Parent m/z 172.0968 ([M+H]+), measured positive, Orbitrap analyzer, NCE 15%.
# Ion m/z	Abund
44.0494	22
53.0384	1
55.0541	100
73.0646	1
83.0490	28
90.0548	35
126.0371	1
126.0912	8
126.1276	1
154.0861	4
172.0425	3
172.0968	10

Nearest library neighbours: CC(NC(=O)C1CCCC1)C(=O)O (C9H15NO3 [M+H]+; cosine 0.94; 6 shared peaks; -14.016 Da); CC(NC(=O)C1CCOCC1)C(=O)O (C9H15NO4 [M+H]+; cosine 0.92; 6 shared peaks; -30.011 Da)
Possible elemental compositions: C8H13NO3 (-0.1 ppm)
Top-ranked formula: C8H13NO3
What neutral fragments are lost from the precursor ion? H2O (water) to 154.0861, CH2O2 (formic acid (or H2O + CO)) to 126.0912
Please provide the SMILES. CC(NC(=O)C1CCC1)C(=O)O
